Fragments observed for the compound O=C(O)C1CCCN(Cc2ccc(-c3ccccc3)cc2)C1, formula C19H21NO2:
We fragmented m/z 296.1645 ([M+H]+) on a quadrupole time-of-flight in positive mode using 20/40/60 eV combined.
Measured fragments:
128.0636  2% = C10H8+
152.0630  14% = C12H8+
165.0709  18% = C13H9+
167.0864  100% = C13H11+
296.1656  7% = C19H22NO2+
CCS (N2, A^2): 178.6
